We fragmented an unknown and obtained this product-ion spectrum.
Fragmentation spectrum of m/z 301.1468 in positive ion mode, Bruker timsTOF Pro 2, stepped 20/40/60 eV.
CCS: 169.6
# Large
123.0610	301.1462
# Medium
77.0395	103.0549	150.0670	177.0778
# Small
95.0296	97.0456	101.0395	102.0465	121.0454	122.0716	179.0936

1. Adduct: [M+H]+
2. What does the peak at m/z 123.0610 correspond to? C8H8F+
3. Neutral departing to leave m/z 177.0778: C8H9F
4. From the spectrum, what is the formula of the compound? C16H17FN4O
5. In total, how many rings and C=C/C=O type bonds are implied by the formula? 10
6. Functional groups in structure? secondary amine; benzene ring; furan; aryl fluoride
7. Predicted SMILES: o1cccc1-c1nnc(CCNCc2cc(F)ccc2C)[nH]1
